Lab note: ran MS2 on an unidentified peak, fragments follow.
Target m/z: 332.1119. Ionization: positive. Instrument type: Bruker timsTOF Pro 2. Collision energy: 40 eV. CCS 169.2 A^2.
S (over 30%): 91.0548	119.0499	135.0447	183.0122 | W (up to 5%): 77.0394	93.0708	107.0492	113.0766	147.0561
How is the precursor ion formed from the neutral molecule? [M+H]+. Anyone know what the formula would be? C15H19F2NO3S. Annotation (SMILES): C1CCCC(F)(F)C1CNS(=O)(=O)c1cccc2c1OCC2.
